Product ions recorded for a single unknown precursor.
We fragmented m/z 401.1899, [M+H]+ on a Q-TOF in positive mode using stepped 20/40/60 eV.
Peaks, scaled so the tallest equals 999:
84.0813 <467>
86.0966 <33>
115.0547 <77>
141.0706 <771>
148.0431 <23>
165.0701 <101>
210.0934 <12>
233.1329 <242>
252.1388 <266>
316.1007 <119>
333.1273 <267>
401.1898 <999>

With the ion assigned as [M+H]+, the free molecule has mass 401.1899 - 1.0073 = 400.1826.
Of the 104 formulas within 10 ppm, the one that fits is C22H28N2O3S (+1.4 ppm, RDBE 10).
Fragment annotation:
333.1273 C17H21N2O3S+, loss of C5H8
316.1007 C17H18NO3S+, loss of C5H11N
252.1388 C17H18NO+, loss of C5H11NO2S
141.0706 C11H9+, loss of C11H20N2O3S
84.0813 C5H10N+, loss of C17H19NO3S; tetrahydropyridinium (piperidine type)
Fragments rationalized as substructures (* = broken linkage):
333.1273 *NS(=O)(=O)C1CCCN(C(=O)Cc2ccc3ccccc3c2)C1
316.1007 *S(=O)(=O)C1CCCN(C(=O)Cc2ccc3ccccc3c2)C1
252.1388 *C1CCCN(C(=O)Cc2ccc3ccccc3c2)C1
141.0706 *Cc1ccc2ccccc2c1
ID: O=C(Cc1ccc2ccccc2c1)N1CCCC(S(=O)(=O)NC2CCCC2)C1  FORMULA: C22H28N2O3S
